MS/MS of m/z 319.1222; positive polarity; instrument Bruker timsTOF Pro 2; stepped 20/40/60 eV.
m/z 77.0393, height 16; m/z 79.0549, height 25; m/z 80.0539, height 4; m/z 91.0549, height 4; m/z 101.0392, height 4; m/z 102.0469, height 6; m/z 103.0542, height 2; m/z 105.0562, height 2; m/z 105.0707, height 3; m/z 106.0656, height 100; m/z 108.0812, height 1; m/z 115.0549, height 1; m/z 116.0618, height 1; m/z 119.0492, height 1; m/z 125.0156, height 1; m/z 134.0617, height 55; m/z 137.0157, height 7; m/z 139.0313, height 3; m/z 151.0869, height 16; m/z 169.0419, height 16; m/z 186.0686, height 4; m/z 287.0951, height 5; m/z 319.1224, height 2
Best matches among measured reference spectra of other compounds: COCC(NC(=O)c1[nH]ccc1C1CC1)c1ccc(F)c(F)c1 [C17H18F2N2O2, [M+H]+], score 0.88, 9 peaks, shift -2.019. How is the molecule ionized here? [M+H]+. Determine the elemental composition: C17H19ClN2O2. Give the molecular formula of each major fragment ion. 169.0419 C9H10ClO+; 151.0869 C8H11N2O+; 137.0157 C8H6Cl+; 134.0617 C8H8NO+; 106.0656 C7H8N+; 102.0469 C8H6+; 79.0549 C6H7+; 77.0393 C6H5+. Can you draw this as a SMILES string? COCC(NC(=O)c1[nH]ccc1C1CC1)c1cccc(Cl)c1.
